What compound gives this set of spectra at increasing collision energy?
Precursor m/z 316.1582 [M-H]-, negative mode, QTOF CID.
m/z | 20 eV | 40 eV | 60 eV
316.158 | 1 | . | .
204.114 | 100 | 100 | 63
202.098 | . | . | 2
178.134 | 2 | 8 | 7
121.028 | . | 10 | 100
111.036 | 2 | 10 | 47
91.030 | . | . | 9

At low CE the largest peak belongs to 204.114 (C11H14N3O-); by high CE, 121.028 (C5H3N3O-) is largest.
1. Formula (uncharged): C16H20FN5O
2. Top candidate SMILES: O=C(Nc1cc(CC2CCCCC2)n[nH]1)Nc1ccncc1F
